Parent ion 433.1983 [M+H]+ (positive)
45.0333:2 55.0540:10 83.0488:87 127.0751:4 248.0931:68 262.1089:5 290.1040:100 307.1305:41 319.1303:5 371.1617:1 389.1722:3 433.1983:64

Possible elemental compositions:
C23H24N6O3 (+0.1 ppm), C16H29F4N4O3P (-0.7 ppm), C20H28ClF3N4O (+1.5 ppm), C12H26F6N6O4 (-2.2 ppm); 79 CHNOPSFCl formulas within 5 ppm
What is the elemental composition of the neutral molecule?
C23H24N6O3
Precursor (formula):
C23H25N6O3+
Candidate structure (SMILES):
c1cccc(-c2cc3c4nnc(CCC(=O)N5CCC6(CC5)OCCO6)n4ccn3n2)c1
Instrument:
Orbitrap ID-X
Collision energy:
merged NCE 20/30/60
